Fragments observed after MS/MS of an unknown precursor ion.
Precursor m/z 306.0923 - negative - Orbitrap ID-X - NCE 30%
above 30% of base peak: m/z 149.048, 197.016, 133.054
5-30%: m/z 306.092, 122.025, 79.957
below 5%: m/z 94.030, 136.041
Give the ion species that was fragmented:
[M-H]-
Determine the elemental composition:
C14H17N3O3S
Present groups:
amide; benzene ring; imidazole
Structure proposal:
CCc1nc(C)cn1S(=O)(=O)c1ccc(NC(C)=O)cc1
